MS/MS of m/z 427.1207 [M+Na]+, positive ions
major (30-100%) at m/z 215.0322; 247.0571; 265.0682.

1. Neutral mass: 404.1319
2. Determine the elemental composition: C17H24O11
3. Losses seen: C6H10O5 (an anhydrohexose) to 265.0682; C6H12O6 (a hexose) to 247.0571
4. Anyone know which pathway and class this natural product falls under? Terpenoids; Monoterpenoids; Iridoids monoterpenoids
5. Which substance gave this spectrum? Hastatoside
6. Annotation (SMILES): COC(=O)C1=COC(OC2OC(CO)C(O)C(O)C2O)C2C(C)CC(=O)C12O
7. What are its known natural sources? Verbena officinalis, Penstemon secundiflorus, Verbena hastata and others
8. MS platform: Orbitrap ID-X
9. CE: NCE 60%
